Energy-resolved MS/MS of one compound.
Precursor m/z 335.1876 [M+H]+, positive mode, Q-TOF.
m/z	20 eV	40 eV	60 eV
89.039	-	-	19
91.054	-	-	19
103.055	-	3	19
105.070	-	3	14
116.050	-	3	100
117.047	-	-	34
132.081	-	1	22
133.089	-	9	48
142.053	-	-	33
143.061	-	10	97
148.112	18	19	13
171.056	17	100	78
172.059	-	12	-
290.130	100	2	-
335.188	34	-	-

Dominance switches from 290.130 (C18H16N3O+) to 116.050 (C8H6N+) across the collision energy range.
1. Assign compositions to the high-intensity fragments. 290.130 C18H16N3O+; 171.056 C10H7N2O+; 148.112 C10H14N+; 143.061 C9H7N2+; 142.053 C9H6N2+; 133.089 C9H11N+; 132.081 C9H10N+; 116.050 C8H6N+
2. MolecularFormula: C20H22N4O
3. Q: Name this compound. N-[2-(dimethylamino)-1-phenylethyl]-4-(1H-pyrazol-1-yl)benzamide
4. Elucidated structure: CN(C)CC(NC(=O)c1ccc(-n2cccn2)cc1)c1ccccc1
